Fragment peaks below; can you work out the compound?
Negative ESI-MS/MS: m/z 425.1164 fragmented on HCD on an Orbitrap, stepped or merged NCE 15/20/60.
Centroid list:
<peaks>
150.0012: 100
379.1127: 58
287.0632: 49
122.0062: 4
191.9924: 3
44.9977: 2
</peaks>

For [M+HCOO]- the neutral molecule weighs 425.1164 - 44.9982 = 380.1182.
Elemental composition C21H20N2O3S (-3.3 ppm, RDBE 13), picked from 75 formulas within 5 ppm.
Fragments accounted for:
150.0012 C7H4NOS-, loss of C15H17NO4
122.0062 C6H4NS-, loss of C16H17NO5
Suggested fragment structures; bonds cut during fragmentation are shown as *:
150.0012 *Sc1ccc(NC(*)=O)cc1
122.0062 *SCc1cccnc1
Final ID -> COc1ccc(OCC(=O)Nc2ccc(SCc3cccnc3)cc2)cc1 | C21H20N2O3S
